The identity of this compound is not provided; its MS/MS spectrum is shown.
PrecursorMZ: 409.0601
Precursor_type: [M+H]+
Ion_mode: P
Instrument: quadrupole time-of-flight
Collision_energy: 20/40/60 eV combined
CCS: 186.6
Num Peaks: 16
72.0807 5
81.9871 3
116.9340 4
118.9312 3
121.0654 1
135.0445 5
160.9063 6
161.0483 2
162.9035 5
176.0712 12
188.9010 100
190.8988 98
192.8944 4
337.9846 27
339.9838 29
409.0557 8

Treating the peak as [M+H]+ leaves a neutral of 409.0601 - 1.0073 = 408.0528 Da.
Elemental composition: C18H21BrN2O2S, +5.2 ppm, RDBE 9.
Observed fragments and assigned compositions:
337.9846 C14H13BrNO2S+, loss of pyrrolidine (C4H9N)
188.9010 C5H2BrOS+, loss of C13H20N2O
176.0712 C10H10NO2+, loss of C8H12BrNS
160.9063 C4H2BrS+, loss of C14H20N2O2
81.9871 C4H2S+, loss of C14H20BrN2O2
72.0807 C4H10N+, loss of C14H12BrNO2S
Here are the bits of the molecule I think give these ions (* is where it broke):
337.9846 *C(CNC(=O)c1ccc(Br)s1)c1ccccc1OC
188.9010 *C(=O)c1ccc(Br)s1
176.0712 *C(=O)NCC(*)c1ccccc1OC
160.9063 *c1ccc(Br)s1
Assigned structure COc1ccccc1C(CNC(=O)c1ccc(Br)s1)N1CCCC1; molecular formula C18H21BrN2O2S.
